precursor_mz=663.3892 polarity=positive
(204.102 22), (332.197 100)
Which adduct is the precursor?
[2M+H]+
Mass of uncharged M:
331.1896
Neutral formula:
C18H25N3O3
SMILES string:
Cc1cc(C(=O)NC2CCC(=O)NC2C)ccc1N1CCOCC1
Instrument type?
Bruker timsTOF Pro 2
CE:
20 eV
CCS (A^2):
265.2
